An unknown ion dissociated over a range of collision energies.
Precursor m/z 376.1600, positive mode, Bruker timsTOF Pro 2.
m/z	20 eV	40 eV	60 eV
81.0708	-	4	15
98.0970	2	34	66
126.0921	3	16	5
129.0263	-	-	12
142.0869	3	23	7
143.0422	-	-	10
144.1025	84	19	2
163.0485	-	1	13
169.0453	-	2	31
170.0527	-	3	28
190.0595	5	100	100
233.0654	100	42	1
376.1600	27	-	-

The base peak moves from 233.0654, C8H8F3N4O+, at the lowest energy to 190.0595, C7H7F3N3+, at the highest.
By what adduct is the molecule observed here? [M+H]+
Annotate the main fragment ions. 233.0654 C8H8F3N4O+; 190.0595 C7H7F3N3+; 170.0527 C7H6F2N3+; 144.1025 C7H14NO2+; 142.0869 C7H12NO2+; 129.0263 C5H3F2N2+; 126.0921 C7H12NO+; 98.0970 C6H12N+
Which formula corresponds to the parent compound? C15H20F3N5O3
Canonical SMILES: C(CNC(=O)N1CC(C)CC(C(=O)O)C1)Nc1nccc(C(F)(F)F)n1
